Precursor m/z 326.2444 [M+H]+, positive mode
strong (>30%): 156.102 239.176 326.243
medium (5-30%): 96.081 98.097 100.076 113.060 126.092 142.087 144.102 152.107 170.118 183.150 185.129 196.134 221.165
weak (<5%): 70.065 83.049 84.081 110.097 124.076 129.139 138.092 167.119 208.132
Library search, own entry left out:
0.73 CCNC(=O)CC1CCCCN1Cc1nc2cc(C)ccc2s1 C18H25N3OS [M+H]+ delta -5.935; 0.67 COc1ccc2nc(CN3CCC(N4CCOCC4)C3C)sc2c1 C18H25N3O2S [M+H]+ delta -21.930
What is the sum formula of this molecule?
C17H31N3O3
Give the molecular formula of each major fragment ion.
239.176 C13H23N2O2+, 156.102 C8H14NO2+, 126.092 C7H12NO+
Molecular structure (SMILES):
O1C(CN2CCOCC2)CCC1C(=O)N1CCCC(CNC)C1
Instrument:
Bruker timsTOF Pro 2
Collision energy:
40 eV
Collision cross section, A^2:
177.2
